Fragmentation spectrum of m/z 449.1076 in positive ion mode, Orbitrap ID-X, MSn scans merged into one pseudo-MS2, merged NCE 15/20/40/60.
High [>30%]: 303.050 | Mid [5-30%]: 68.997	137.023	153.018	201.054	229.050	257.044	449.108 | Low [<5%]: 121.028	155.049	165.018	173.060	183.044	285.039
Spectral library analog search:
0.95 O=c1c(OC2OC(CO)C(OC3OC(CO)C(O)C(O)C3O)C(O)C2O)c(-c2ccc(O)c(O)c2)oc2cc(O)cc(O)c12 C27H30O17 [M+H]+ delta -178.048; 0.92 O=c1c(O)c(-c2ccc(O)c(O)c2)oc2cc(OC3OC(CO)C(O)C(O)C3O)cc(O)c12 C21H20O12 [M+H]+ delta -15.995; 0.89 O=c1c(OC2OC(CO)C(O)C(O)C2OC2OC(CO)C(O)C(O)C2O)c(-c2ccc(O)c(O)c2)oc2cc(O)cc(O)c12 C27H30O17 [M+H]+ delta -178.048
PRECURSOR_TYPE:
[M+H]+
Which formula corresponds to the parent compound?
C21H20O11
Compound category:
Flavonoids
Structure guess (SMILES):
CC1OC(Oc2cc(O)c3c(=O)c(O)c(-c4ccc(O)c(O)c4)oc3c2)C(O)C(O)C1O
Identity:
Vincetoxicoside B
Reported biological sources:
Hypericum japonicum, Arabidopsis thaliana
